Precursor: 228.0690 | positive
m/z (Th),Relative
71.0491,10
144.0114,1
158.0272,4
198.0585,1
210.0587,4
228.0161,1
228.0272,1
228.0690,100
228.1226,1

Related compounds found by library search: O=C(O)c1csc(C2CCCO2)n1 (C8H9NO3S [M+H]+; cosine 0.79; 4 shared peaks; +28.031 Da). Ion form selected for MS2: [M+H]+. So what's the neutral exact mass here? 227.0616. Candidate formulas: C10H13NO3S (+0.5 ppm), C8H7F2N5O (-0.6 ppm), C10H11ClFN3 (-3.7 ppm), C5H14ClN5OS (+4.2 ppm), C7H14FNO4S (-4.6 ppm); 7 CHNOPSFCl formulas within 5 ppm. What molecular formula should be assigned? C10H13NO3S. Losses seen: H2O (water) to 210.0587. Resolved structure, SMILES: Cc1nc(C2CCCOC2)sc1C(=O)O. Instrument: Orbitrap ID-X. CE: NCE 20.
